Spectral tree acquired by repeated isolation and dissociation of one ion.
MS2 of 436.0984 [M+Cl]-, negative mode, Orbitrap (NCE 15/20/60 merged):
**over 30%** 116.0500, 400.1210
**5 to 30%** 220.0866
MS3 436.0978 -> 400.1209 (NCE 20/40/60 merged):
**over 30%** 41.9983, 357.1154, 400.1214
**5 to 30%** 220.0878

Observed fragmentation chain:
C22H16ClFN5O2- -(ClH)-> C22H15FN5O2-
Molecular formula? C22H16FN5O2. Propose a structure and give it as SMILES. NC(=O)c1cc(NC(=O)c2cn(-c3ccccc3)nc2-c2ccncc2)ccc1F.
